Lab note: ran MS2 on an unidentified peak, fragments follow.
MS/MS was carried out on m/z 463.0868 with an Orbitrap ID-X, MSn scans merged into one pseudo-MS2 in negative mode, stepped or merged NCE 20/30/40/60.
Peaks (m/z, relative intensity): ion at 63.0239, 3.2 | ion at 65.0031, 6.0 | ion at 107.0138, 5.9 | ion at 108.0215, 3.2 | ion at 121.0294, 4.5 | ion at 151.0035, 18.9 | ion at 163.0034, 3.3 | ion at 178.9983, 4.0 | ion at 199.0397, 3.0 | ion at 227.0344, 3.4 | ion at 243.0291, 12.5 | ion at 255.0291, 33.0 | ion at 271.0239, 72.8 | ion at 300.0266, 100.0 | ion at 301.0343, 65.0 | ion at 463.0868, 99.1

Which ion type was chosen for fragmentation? [M-H]-
Give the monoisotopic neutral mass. 464.0955
Molecular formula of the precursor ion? C21H19O12-
How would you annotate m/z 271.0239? C14H7O6-
Can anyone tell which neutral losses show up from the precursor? C6H10O5 (an anhydrohexose) to 301.0343
Elemental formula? C21H20O12
Is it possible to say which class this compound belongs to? Flavonoids / Flavonoid glycosides
What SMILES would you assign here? O=c1c(OC2OC(CO)C(O)C(O)C2O)c(-c2ccc(O)c(O)c2)oc2cc(O)cc(O)c12
Which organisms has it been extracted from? Hypericum perforatum, Malus pumila, Malus domestica and 1007 more
